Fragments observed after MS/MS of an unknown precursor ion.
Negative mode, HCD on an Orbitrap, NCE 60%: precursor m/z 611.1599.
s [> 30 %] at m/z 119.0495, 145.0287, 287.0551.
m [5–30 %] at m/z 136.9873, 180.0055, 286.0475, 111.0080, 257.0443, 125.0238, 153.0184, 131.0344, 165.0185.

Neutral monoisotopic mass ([M-H]-): 611.1599 + 1.0073 = 612.1672 Da
My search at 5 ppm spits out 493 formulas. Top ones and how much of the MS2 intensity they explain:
C24H32N6O9S2 -0.1 ppm, 100%
C35H24F4N2O4 -0.1 ppm, 100%
C27H35Cl2N4O6P +0.1 ppm, 100%
C26H35F3O9S2 -0.5 ppm, 100%
C27H32O16 -3.0 ppm, 100%
Candidate C27H32O16 preferred (-3.0 ppm, RDBE 12); candidates such as C24H32N6O9S2 achieve the same coverage only with more heteroatom kinds.
Key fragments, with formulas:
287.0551 C15H11O6-, loss of C12H20O10
286.0475 C15H10O6-, loss of C12H21O10
257.0443 C14H9O5-, loss of C13H22O11
180.0055 C8H4O5-, loss of C19H27O11
153.0184 C7H5O4-, loss of C20H26O12
136.9873 C6HO4-, loss of C21H30O12
125.0238 C6H5O3-, loss of C21H26O13
119.0495 C8H7O-, loss of C19H24O15
111.0080 C5H3O3-, loss of C22H28O13
Possible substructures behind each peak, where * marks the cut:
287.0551 *C1=C(O)C(=C(O)C=Cc2ccc(O)cc2)C(=O)C(*)(O)C1=O
286.0475 *C1=C(O)C(=C(O)C=Cc2ccc(O)cc2)C(=O)C(*)(O)C1=O
119.0495 *C=Cc1ccc(O)cc1
NP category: Shikimates and Phenylpropanoids; Flavonoids
Q: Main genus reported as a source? Carthamus
The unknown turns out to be Hydroxysafflor Yellow A; its formula is C27H32O16 and its SMILES is O=C1C(=C(O)C=Cc2ccc(O)cc2)C(O)=C(C2OC(CO)C(O)C(O)C2O)C(=O)C1(O)C1OC(CO)C(O)C(O)C1O.
